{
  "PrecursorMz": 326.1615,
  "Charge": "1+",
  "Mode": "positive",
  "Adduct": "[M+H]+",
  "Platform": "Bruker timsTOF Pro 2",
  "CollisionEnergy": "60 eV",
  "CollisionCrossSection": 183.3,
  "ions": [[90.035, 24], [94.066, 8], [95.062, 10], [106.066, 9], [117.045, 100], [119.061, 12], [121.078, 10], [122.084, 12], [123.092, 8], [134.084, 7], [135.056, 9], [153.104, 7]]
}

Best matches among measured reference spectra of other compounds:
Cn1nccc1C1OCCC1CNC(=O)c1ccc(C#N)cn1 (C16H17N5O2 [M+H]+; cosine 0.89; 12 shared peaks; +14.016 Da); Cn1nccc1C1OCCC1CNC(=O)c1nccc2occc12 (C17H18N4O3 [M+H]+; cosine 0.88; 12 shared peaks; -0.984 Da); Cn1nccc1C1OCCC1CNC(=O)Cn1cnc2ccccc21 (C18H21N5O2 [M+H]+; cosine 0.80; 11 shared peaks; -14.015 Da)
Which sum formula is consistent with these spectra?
C17H19N5O2
Main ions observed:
135.056 C7H7N2O+, 122.084 C7H10N2+, 121.078 C7H9N2+, 119.061 C7H7N2+, 117.045 C7H5N2+, 106.066 C7H8N+, 95.062 C5H7N2+, 90.035 C6H4N+
Going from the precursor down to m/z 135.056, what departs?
C10H13N3O
What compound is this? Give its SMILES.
Cc1nc(C(=O)NCC2CCOC2c2ccnn2C)ccc1C#N
